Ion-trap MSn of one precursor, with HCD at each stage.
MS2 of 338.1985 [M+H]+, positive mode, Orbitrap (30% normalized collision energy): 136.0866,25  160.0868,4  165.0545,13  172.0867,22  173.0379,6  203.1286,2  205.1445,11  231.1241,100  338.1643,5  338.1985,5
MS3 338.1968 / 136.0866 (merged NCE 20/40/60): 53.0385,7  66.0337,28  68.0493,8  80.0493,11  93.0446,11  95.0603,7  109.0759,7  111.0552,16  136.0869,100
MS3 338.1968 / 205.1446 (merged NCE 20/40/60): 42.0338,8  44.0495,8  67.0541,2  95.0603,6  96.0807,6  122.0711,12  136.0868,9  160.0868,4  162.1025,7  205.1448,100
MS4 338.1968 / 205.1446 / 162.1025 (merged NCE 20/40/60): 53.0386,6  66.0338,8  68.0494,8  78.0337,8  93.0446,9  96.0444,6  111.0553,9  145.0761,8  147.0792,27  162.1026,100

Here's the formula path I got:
C19H24N5O+, minus C12H14N2O gives C7H10N3+
C19H24N5O+, minus C8H7NO gives C11H17N4+, minus C2H5N gives C9H12N3+
Q: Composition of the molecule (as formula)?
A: C19H23N5O
Q: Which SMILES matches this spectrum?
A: Cc1ccnc(N2CC3CN(C(=O)Nc4ccccc4C)CC3C2)n1
